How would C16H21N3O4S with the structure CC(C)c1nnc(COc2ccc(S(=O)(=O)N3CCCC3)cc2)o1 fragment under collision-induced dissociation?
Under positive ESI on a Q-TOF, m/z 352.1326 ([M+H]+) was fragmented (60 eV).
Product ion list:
130.0291:100 70.0658:56 126.0791:28 102.0340:27 93.0341:27 75.0235:26 146.0484:19 120.0447:18 147.0554:17 92.0501:14 118.0439:12 89.0393:11 84.0686:9 119.0602:9 77.0393:9
